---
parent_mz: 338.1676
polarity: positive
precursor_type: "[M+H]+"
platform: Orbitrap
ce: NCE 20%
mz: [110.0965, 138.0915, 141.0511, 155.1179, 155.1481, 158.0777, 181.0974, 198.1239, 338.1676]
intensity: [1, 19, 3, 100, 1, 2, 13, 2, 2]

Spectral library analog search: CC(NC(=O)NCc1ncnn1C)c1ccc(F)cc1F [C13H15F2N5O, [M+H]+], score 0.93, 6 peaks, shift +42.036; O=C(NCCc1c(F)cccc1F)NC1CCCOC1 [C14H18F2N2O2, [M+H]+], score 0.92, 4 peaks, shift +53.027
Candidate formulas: C17H21F2N3O2 (+0.4 ppm), C19H25ClFNO (-1.6 ppm), C12H19N9O3 (-2.3 ppm), C20H20FN3O (+3.8 ppm), C12H21F6N3O (+4.3 ppm); 21 CHNOPSFCl formulas within 5 ppm
Which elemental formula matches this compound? C17H21F2N3O2
Give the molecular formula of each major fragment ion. 181.0974 C9H13N2O2+; 155.1179 C8H15N2O+; 138.0915 C8H12NO+
Interpret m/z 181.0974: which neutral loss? C8H9F2N
Structure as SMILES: CC(NC(=O)NCc1nc(C(C)(C)C)co1)c1cccc(F)c1F
